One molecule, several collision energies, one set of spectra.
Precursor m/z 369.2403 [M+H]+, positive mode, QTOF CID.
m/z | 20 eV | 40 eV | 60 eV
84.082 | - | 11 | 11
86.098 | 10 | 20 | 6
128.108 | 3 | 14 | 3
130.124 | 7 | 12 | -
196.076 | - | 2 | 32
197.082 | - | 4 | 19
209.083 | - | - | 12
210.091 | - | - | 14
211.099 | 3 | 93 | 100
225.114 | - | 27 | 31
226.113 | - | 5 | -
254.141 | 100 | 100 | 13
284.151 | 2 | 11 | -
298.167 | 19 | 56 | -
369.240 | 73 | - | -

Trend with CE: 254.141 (C14H16N5+) dominant early, 211.099 (C12H11N4+) dominant late.
1. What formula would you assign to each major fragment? 298.167 C16H20N5O+; 284.151 C15H18N5O+; 254.141 C14H16N5+; 225.114 C13H13N4+; 211.099 C12H11N4+; 209.083 C12H9N4+; 197.082 C11H9N4+; 130.124 C7H16NO+
2. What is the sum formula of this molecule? C20H28N6O
3. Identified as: 1-(4-{[4,5'-bipyrimidin]-2-yl}piperidin-1-yl)-3-[cyclopropyl(methyl)amino]propan-2-ol
4. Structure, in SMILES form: n1ccc(-c2cncnc2)nc1C1CCN(CC(O)CN(C)C2CC2)CC1
